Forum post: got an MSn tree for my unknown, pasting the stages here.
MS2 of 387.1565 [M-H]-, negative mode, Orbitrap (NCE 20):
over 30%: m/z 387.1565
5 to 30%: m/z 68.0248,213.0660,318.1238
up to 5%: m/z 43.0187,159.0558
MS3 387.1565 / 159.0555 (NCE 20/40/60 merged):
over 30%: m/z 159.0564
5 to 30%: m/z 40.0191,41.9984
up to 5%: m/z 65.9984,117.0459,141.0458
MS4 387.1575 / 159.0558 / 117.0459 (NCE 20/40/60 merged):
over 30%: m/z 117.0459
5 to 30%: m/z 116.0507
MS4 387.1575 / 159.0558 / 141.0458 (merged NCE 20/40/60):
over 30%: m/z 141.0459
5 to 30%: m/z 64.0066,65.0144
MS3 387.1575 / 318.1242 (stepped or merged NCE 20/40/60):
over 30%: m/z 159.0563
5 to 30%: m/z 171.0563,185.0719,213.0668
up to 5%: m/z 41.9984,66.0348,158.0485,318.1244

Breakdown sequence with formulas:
C21H19N6O2-, minus C12H12N4O gives C9H7N2O-, minus C2H2O gives C7H5N2-
C21H19N6O2-, minus C12H12N4O gives C9H7N2O-, minus H2O gives C9H5N2-
C21H19N6O2-, minus C2H3N3 gives C19H16N3O2-
1. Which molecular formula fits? C21H20N6O2
2. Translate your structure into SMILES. C(c1ccc(NC(=O)CCCc2nc(=O)c3ccccc3[nH]2)cc1)n1cncn1
